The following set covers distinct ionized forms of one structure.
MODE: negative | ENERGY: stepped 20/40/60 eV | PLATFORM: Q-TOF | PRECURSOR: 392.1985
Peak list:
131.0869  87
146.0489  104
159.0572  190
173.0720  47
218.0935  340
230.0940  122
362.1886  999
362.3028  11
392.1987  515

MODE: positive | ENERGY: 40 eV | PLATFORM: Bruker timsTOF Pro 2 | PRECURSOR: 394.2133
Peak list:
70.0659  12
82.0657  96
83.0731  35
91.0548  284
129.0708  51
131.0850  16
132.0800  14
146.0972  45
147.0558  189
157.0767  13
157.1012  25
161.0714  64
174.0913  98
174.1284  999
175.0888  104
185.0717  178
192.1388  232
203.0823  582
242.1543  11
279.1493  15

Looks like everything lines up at 393.2058 from 392.1985 as [M-H]-; 393.2060 from 394.2133 as [M+H]+ neutral.
1. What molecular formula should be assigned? C23H27N3O3
2. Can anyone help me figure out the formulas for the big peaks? from the [M-H]- precursor, 362.1886 C22H24N3O2-, 230.0940 C12H12N3O2-, 218.0935 C11H12N3O2-, 159.0572 C9H7N2O-, 146.0489 C8H6N2O-
3. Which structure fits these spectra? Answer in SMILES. O=C(CCCc1ccc2[nH]c(=O)[nH]c2c1)N1CCCC(CO)(c2ccccc2)C1
